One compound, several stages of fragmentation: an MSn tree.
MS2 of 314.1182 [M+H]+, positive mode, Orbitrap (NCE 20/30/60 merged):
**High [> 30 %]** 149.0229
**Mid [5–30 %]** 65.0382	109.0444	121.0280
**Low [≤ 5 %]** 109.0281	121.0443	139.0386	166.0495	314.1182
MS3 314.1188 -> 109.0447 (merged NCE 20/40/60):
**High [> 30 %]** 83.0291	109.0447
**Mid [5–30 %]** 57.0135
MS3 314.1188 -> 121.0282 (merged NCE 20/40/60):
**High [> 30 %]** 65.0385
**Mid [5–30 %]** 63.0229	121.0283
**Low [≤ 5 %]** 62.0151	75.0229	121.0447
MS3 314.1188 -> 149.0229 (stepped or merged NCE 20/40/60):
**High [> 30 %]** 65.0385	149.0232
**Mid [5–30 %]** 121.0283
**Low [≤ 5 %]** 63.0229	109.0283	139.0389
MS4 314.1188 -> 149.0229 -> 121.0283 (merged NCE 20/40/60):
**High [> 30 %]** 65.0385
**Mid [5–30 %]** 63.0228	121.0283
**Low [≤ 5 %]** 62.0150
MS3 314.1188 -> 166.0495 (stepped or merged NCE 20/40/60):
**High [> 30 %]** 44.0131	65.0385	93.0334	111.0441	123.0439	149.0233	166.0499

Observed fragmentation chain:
C18H17FNO3+ -(C11H11NO3)-> C7H6F+
C18H17FNO3+ -(C11H12FNO)-> C7H5O2+
C18H17FNO3+ -(C10H12FN)-> C8H5O3+ -(CO)-> C7H5O2+
C18H17FNO3+ -(C10H9F)-> C8H8NO3+
Question: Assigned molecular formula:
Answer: C18H16FNO3
Question: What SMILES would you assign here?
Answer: O=C(NCC1(c2ccc(F)cc2)CC1)c1ccc2c(c1)OCO2
